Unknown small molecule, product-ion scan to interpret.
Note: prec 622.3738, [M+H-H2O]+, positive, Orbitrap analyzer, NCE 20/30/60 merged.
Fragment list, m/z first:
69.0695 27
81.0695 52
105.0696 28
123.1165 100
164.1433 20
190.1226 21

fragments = 123.1165 C9H15+; 105.0696 C8H9+; 81.0695 C6H9+
diagnostic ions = 69.0695 = prenyl cation
formula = C37H53NO8
groups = lactone; alcohol
smiles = C1=CC=C2COC3C(O)C(C)=CC(C(=O)OC4CC(CC=C(C)CC1C)OC1(CC(=NOC)C(C)C(C(C)=CC(C)C)O1)C4)C23O
name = Moxidectin
